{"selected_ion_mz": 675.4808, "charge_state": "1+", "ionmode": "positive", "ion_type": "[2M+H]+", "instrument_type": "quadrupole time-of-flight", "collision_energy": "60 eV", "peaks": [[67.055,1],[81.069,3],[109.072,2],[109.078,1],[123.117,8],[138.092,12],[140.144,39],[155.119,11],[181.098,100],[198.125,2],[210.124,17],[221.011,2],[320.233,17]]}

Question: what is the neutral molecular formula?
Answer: C18H31N3O3
Question: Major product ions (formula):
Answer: 320.233 C18H30N3O2+, 181.098 C9H13N2O2+, 140.144 C9H18N+
Question: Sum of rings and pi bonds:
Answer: 5
Question: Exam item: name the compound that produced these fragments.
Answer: 1-(2-cyclohexyl-2-hydroxypropyl)-3-[2-(3,5-dimethyl-1,2-oxazol-4-yl)propyl]urea
Question: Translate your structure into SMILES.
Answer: Cc1noc(C)c1C(C)CNC(=O)NCC(C)(O)C1CCCCC1
